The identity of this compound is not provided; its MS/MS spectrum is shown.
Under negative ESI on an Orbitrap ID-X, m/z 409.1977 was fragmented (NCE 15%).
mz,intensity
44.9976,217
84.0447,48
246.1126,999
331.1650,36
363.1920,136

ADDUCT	[M+HCOO]-
NEUTRAL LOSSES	CH2O2 (formic acid from the adduct) to 363.1920
FORMULA	C19H28N2O5
GROUPS	ester; amide; methoxy; benzene ring
SMILES	COC(=O)CCCNC(=O)C(CC(C)C)NC(=O)c1ccc(OC)cc1
